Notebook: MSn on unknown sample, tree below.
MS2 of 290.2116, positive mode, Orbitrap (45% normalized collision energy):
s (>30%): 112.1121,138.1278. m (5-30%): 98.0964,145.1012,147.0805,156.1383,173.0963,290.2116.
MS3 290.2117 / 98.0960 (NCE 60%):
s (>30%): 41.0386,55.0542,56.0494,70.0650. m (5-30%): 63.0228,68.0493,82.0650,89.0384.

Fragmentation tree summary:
C18H28NO2+, minus C12H16O2 gives C6H12N+
Adduct: [M+H]+
Formula: C18H27NO2
Smiles: CC1CCCN(CC(O)COc2ccc3c(c2)CCC3)C1
